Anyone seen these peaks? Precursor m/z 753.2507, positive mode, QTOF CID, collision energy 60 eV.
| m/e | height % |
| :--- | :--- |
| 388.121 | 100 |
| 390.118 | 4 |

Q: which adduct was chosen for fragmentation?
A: [2M+Na]+
Q: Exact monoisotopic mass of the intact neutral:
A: 365.1310
Q: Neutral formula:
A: C19H19N5OS
